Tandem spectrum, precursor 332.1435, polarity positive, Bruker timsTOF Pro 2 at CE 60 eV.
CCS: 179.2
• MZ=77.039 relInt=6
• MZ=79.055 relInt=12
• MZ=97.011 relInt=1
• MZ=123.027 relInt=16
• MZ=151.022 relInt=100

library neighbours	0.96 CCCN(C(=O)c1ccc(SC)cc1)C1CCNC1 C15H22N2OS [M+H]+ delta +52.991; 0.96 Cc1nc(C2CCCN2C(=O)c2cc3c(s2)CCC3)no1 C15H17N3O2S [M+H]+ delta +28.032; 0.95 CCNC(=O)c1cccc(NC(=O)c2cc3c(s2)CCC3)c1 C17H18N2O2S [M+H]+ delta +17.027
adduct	[M+H]+
neutral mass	331.1354
formula	C17H21N3O2S
smiles	CC(C)c1nc(C2CCCN2C(=O)c2cc3c(s2)CCC3)no1
name	3-(1-{4H,5H,6H-cyclopenta[b]thiophene-2-carbonyl}pyrrolidin-2-yl)-5-(propan-2-yl)-1,2,4-oxadiazole
